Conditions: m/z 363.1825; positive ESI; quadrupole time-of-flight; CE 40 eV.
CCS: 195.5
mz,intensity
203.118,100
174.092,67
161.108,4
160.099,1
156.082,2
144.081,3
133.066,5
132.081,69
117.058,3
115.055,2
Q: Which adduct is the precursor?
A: [M+H]+
Q: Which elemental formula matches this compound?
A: C21H22N4O2
Q: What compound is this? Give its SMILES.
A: CC(=O)Nc1cccc2c1CCN(Cc1nc(-c3cccc(C)c3)no1)C2
Q: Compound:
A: N-(2-{[3-(3-methylphenyl)-1,2,4-oxadiazol-5-yl]methyl}-1,2,3,4-tetrahydroisoquinolin-5-yl)acetamide
